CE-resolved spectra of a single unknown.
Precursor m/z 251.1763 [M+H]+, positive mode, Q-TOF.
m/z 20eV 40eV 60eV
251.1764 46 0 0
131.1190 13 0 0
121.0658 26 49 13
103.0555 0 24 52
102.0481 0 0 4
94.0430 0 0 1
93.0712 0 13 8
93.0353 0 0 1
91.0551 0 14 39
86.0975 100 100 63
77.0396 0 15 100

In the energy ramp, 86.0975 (C5H12N+) starts as the base peak and 77.0396 (C6H5+) ends as it.
Identify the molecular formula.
C14H22N2O2
Structure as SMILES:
CCN(CC)CC(=O)NC(C)c1cccc(O)c1
